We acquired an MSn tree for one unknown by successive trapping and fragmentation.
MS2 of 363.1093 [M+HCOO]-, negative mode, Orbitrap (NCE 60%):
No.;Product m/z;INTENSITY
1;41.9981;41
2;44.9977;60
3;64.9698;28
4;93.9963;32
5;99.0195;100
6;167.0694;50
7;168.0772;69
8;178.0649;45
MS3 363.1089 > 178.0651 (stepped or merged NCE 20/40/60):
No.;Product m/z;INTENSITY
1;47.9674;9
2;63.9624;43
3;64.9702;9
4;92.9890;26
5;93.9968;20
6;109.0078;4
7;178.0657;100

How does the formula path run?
C11H19N6O6S- -(C6H7N3O4)-> C5H12N3O2S-
{"formula": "C10H18N6O4S", "smiles": "CNS(=O)(=O)N1CCN(C(=O)Cn2ncn(C)c2=O)CC1"}
